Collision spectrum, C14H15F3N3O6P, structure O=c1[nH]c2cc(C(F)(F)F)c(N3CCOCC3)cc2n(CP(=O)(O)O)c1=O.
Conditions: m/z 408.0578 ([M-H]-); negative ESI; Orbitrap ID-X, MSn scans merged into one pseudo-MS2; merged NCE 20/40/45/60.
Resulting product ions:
strong (>30%): 62.964 [O2P-] 408.056 [C14H14F3N3O6P-]
medium (5-30%): 286.080 [C12H11F3N3O2-] 314.074 [C13H11F3N3O3-] 362.051 [C13H12F3N3O4P-] 390.046 [C14H12F3N3O5P-]
weak (<5%): 78.959 [O3P-] 92.974 [CH2O3P-]
